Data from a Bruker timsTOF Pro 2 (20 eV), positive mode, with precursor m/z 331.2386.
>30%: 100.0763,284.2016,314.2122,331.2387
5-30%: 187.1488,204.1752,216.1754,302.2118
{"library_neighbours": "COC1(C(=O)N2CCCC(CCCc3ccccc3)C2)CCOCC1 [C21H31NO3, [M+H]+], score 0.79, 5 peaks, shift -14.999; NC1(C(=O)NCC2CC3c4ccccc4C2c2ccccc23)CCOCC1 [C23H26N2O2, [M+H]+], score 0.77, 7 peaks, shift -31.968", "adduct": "[M+H]+", "neutral_mass": "330.2307", "formula": "C20H30N2O2", "fragments": "314.2122 C20H28NO2+; 302.2118 C19H28NO2+; 284.2016 C19H26NO+; 216.1754 C15H22N+; 204.1752 C14H22N+; 187.1488 C14H19+; 100.0763 C5H10NO+", "smiles": "c1cc(CCNC(=O)C2(N)CCOCC2)ccc1C1CCCCC1"}
